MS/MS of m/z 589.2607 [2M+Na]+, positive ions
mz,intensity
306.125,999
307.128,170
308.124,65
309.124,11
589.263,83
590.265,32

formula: C13H21N3O2S
fragments: 306.125 C13H21N3NaO2S+
instrument: Bruker timsTOF Pro 2
collision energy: 20 eV
ccs: 243.8
